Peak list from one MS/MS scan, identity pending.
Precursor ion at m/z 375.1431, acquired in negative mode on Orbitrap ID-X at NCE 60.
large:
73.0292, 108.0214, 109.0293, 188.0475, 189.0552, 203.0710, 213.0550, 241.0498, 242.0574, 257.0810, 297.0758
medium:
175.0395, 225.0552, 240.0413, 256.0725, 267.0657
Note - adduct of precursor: [M-H]-. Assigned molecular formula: C20H24O7. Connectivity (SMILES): c1cc(O)c(OC)cc1C1c2cc(O)c(OC)cc2CC(O)(CO)C1CO. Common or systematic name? Cycloolivil. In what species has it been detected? Cerbera manghas, Olea capensis, Stereospermum kunthianum, Olea europaea and 9 more.
